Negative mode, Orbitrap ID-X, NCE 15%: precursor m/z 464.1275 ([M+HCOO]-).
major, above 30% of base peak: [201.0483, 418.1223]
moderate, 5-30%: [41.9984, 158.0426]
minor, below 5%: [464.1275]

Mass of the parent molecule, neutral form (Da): 419.1293
Elemental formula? C20H19F2N3O5
Fragment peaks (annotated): 418.1223 C20H18F2N3O5-; 201.0483 C8H7F2N2O2-; 158.0426 C7H6F2NO-; 41.9984 CNO-
Detected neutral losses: CH2O2 (formic acid from the adduct) to 418.1223
Characteristic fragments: 41.9984 = cyanate
What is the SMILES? O=C(Nc1ccc(OC(F)F)cc1)NC1CC(=O)N(c2ccc3c(c2)OCCO3)C1
